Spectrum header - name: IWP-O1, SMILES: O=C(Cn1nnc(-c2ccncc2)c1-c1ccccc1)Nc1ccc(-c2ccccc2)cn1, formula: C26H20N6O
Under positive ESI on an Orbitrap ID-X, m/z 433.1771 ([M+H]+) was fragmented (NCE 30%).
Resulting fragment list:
104.049 25
169.089 20
170.084 263
171.092 97
180.081 236
183.092 89
197.071 83
207.092 80
209.108 29
211.087 1000
212.095 75
226.098 44
234.103 28
235.087 126
283.124 68
300.138 33
